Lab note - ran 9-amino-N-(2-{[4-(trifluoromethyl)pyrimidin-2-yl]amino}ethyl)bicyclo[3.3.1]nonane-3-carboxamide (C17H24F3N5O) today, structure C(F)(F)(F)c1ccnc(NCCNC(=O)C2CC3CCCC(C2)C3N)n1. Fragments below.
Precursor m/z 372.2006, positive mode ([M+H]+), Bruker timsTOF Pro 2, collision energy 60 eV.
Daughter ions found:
67.0548 = 146 <C5H7+>
77.0390 = 330 <C6H5+>
79.0546 = 724 <C6H7+>
91.0547 = 199 <C7H7+>
93.0704 = 766 <C7H9+>
96.0816 = 100 <C6H10N+>
121.1017 = 506 <C9H13+>
131.0856 = 89 <C10H11+>
138.1283 = 100 <C9H16N+>
163.0486 = 62
169.0451 = 121
170.0531 = 133
190.0594 = 1000 <C7H7F3N3+>
